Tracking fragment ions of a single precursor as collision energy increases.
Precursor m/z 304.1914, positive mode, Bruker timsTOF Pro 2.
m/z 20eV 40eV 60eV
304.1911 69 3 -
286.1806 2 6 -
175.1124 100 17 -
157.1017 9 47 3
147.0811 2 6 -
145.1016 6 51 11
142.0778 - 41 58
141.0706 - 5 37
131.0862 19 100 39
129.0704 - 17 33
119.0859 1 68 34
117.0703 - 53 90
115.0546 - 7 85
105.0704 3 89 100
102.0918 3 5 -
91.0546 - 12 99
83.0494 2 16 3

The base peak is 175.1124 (C12H15O+) when the collision energy is low and 105.0704 (C8H9+) when it is high.
adduct: [M+H]+
fragments: 175.1124 C12H15O+, 157.1017 C12H13+, 145.1016 C11H13+, 142.0778 C11H10+, 141.0706 C11H9+, 131.0862 C10H11+, 129.0704 C10H9+, 119.0859 C9H11+
formula: C18H25NO3
smiles: Cc1ccccc1C1(C(=O)N2CCOC(C)C2)CCOCC1
name: 2-methyl-4-[4-(2-methylphenyl)oxane-4-carbonyl]morpholine
